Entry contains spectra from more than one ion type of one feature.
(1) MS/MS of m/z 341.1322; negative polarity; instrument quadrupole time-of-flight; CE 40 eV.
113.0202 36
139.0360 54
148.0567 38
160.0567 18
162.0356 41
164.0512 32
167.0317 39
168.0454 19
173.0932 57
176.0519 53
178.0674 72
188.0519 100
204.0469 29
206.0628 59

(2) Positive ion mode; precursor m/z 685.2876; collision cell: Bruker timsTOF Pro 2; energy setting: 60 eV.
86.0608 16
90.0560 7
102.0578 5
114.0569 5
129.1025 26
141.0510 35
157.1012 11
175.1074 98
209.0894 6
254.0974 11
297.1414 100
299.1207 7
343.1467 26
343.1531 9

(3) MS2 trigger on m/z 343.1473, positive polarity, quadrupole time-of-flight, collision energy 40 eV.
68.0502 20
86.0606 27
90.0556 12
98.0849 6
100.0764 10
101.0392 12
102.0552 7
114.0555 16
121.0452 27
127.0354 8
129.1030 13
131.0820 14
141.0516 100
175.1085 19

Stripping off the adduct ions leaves 342.1395 from 341.1322 as [M-H]-; 342.1402 from 685.2876 as [2M+H]+; 342.1400 from 343.1473 as [M+H]+.
{"formula": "C16H20F2N2O4", "fragments": "from the [2M+H]+ precursor, 343.1467 C16H21F2N2O4+; 297.1414 C15H19F2N2O2+; 175.1074 C7H15N2O3+; 141.0510 C8H7F2+; 129.1025 C6H13N2O+", "name": "2-{[(4R)-1-[3-(2,5-difluorophenyl)propanoyl]-4-hydroxypyrrolidin-3-yl](methyl)amino}acetic acid", "smiles": "CN(CC(=O)O)C1CN(C(=O)CCc2cc(F)ccc2F)CC1O"}
